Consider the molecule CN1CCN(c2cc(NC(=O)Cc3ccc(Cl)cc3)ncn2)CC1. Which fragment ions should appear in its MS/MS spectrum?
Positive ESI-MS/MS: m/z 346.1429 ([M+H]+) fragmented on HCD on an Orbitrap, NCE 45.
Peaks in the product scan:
**BIG PEAKS, over 30%** 137.0819 [C6H9N4+]
**MID-SIZE PEAKS, 5 to 30%** 138.0660 [C6H8N3O+]; 150.1022 [C8H12N3+]; 163.0976 [C8H11N4+]; 194.1400 [C9H16N5+]; 289.0854 [C14H14ClN4O+]
**SMALL PEAKS, up to 5%** 58.0648 [C3H8N+]; 84.0804 [C5H10N+]; 110.0710 [C5H8N3+]; 346.1432 [C17H21ClN5O+]
